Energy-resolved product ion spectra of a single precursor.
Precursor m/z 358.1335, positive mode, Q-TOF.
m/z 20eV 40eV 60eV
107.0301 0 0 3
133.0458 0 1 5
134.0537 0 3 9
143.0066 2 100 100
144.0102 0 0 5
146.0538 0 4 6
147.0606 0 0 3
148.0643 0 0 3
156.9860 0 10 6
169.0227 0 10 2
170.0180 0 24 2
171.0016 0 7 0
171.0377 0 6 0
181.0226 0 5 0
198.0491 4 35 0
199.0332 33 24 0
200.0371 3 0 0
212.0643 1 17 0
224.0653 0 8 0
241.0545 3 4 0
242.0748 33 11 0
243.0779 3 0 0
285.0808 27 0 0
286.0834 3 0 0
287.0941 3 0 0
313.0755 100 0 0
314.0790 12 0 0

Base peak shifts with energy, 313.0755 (C14H15ClFN2O3+) first, then 143.0066 (C7H5ClF+) at the top of the ramp.
1. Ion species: [M+H]+
2. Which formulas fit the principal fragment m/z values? 313.0755 C14H15ClFN2O3+, 285.0808 C13H15ClFN2O2+, 242.0748 C12H14ClFNO+, 212.0643 C11H12ClFN+, 199.0332 C10H9ClFO+, 198.0491 C10H10ClFN+, 170.0180 C8H6ClFN+, 156.9860 C7H3ClFO+
3. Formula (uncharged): C16H21ClFN3O3
4. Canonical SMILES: CCNC(=O)NC(=O)C(C)NC1CCOC1c1ccc(Cl)c(F)c1
